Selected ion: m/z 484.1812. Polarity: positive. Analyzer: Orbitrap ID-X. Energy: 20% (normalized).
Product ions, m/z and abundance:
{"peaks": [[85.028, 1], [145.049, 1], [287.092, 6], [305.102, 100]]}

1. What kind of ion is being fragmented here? [M+NH4]+
2. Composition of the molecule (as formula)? C22H26O11
3. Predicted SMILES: CC(C)(OC1OC(CO)C(O)C(O)C1O)C(O)COc1c2ccoc2cc2oc(=O)ccc12
4. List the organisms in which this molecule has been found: Prangos pabularia
